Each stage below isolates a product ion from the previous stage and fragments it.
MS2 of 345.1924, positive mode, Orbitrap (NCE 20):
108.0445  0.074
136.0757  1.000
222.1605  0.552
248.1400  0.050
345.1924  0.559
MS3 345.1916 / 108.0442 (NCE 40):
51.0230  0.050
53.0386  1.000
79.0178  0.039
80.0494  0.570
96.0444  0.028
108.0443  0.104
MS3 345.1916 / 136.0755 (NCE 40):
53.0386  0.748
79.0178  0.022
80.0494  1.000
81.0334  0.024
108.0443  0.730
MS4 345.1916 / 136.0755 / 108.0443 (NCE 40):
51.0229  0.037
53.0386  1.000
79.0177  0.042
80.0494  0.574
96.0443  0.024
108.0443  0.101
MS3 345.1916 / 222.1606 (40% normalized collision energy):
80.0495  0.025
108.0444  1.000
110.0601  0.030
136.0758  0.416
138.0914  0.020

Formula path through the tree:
C18H25N4O3+, minus C12H19N3O2 gives C6H6NO+
C18H25N4O3+, minus C10H15N3O2 gives C8H10NO+, minus C2H4 gives C6H6NO+
C18H25N4O3+, minus C6H5NO2 gives C12H20N3O+
Adduct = [M+H]+
Formula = C18H24N4O3
Name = 3-{1-[(6-ETHOXYPYRIDIN-3-YL)METHYL]PYRROLIDIN-3-YL}-1-[(FURAN-2-YL)METHYL]UREA
Smiles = CCOc1ccc(CN2CCC(NC(=O)NCc3ccco3)C2)cn1
